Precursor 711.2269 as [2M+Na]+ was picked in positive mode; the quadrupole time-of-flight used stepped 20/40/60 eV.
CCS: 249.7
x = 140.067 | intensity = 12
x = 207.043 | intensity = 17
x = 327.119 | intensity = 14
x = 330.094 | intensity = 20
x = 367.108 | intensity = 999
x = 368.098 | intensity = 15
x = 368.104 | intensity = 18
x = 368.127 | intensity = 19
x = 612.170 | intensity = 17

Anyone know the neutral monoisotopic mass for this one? 344.1195. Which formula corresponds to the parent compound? C18H20N2O3S. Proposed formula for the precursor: C36H40N4NaO6S2+.
